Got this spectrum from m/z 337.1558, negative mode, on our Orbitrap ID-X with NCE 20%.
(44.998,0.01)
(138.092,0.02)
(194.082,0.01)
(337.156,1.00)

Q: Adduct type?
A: [M-H]-
Q: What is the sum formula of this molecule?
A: C20H22N2O3
Q: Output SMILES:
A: O=C(O)C12CCC(C(=O)NCCc3cnc4ccccc4c3)(CC1)C2
